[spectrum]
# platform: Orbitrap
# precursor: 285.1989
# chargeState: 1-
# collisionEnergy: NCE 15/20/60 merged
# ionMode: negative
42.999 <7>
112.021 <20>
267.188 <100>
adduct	[M-H]-
formula	C13H27BN2O4
smiles	NC(CCCCB(O)O)(CCN1CCCCC1)C(=O)O
name	Arginase inhibitor 1
